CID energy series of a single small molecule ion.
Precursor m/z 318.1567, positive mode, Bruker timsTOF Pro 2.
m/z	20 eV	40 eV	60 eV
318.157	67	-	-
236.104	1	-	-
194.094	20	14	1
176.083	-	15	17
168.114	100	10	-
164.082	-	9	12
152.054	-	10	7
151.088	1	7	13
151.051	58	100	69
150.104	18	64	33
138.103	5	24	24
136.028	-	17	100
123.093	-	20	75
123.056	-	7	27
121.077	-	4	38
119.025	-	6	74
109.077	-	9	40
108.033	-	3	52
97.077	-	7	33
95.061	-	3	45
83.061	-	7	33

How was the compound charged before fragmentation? [M+H]+. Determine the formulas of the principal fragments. 194.094 C9H12N3O2+, 176.083 C9H10N3O+, 168.114 C8H14N3O+, 164.082 C8H10N3O+, 151.088 C8H11N2O+, 151.051 C7H7N2O2+, 150.104 C8H12N3+, 138.103 C7H12N3+. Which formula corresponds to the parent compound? C15H19N5O3. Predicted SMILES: COc1ccc(NC(=O)NC2CCOC2c2nccn2C)cn1.
